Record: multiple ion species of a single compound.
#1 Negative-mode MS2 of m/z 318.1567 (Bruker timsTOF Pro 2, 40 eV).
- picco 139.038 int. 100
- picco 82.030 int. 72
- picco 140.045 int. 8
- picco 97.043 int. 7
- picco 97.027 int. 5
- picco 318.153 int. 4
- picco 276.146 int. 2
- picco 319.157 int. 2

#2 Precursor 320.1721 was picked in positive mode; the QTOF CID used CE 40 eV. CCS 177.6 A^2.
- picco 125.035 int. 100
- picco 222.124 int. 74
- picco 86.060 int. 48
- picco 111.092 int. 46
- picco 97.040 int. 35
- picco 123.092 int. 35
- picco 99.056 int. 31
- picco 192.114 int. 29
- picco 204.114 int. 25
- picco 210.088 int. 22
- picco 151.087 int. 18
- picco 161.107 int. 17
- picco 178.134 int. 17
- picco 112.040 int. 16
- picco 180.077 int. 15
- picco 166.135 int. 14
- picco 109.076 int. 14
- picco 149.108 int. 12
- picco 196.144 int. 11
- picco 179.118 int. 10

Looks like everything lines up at 319.1640 from 318.1567 as [M-H]-; 319.1648 from 320.1721 as [M+H]+ neutral.
Anyone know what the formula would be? C15H21N5O3. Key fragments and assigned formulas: from the [M-H]- precursor, 82.030 C4H4NO-. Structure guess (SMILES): Cc1cc(NC(=O)NC2CCOC2c2c(C)nn(C)c2C)no1. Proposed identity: 3-(5-methyl-1,2-oxazol-3-yl)-1-[(2R,3S)-2-(1,3,5-trimethyl-1H-pyrazol-4-yl)oxolan-3-yl]urea.
